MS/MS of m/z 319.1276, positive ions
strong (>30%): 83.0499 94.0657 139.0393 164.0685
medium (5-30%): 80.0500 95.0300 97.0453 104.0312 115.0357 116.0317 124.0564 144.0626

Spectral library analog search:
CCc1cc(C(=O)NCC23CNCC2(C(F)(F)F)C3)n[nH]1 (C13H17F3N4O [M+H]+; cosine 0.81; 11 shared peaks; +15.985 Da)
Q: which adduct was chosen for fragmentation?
[M+H]+
What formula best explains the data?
C14H17F3N2O3
Key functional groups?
amide, alcohol, secondary amine, piperidine, pyrrolidine, furan, trifluoromethyl
SMILES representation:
Cc1cc(CO)oc1C(=O)NCC12CNCC1(C(F)(F)F)C2
MS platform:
Bruker timsTOF Pro 2
Which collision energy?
60 eV
